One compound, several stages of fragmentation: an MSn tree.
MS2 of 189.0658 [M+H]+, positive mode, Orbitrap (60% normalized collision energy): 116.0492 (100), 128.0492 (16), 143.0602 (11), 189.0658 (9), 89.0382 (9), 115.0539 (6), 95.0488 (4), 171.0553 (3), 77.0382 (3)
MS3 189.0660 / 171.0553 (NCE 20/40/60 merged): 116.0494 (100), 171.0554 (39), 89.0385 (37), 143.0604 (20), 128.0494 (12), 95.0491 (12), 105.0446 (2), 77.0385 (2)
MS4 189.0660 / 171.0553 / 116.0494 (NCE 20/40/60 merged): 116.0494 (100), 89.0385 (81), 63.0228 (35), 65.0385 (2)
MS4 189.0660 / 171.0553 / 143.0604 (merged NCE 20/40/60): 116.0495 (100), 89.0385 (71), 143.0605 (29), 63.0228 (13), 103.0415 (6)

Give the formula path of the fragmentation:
C10H9N2O2+, minus H2O gives C10H7N2O+, minus C2HNO gives C8H6N+
C10H9N2O2+, minus H2O gives C10H7N2O+, minus CO gives C9H7N2+
{"formula": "C10H8N2O2", "smiles": "O=C(O)c1cnc(-c2ccccc2)[nH]1"}
